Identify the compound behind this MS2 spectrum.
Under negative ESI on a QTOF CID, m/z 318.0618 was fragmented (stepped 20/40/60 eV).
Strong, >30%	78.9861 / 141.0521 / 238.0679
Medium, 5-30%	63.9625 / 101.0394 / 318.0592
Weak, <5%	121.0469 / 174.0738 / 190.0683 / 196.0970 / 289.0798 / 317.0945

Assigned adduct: [M-H]-. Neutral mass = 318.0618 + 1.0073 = 319.0691 Da.
Formula: C13H15F2NO4S, +0.3 ppm, RDBE 6 (one of 65 candidates at 10 ppm).
Interpretation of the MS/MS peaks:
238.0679 C12H10F2NO2-, loss of CH4O2S
141.0521 C8H7F2-, loss of C5H7NO4S
101.0394 C8H5-, loss of C5H9F2NO4S
78.9861 CH3O2S-, loss of C12H11F2NO2
63.9625 O2S-, loss of C13H14F2NO2
Fragment-to-structure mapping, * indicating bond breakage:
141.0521 *Cc1cc(F)c(C)cc1F
It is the C13H15F2NO4S compound drawn as Cc1cc(F)c(CC(=O)NC2CS(=O)(=O)CC2O)cc1F.
